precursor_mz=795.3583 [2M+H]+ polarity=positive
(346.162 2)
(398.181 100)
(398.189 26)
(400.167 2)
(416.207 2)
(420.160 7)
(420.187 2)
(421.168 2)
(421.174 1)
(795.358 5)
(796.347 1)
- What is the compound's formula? C20H23N5O4
- Instrument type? Bruker timsTOF Pro 2
- Which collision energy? 20 eV
- Collision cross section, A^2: 274.3
